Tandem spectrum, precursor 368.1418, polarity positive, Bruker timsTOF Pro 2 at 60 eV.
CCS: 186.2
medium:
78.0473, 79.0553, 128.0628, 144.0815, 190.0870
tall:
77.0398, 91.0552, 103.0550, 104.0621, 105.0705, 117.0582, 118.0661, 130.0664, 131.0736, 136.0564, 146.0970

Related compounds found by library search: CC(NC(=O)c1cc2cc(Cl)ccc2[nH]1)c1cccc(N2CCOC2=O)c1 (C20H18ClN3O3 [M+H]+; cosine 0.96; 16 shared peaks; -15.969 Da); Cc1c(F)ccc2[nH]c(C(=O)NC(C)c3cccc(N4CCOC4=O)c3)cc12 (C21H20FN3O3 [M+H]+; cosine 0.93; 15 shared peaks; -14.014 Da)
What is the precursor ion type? [M+H]+
Neutral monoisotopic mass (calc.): 367.1332
Formula: C20H18FN3O3
Assign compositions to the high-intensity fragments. 146.0970 C10H12N+; 136.0564 C8H7FN+
Identify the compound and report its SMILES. c1c(C(C)NC(=O)c2cc3cc(F)ccc3[nH]2)cccc1N1CCOC1=O
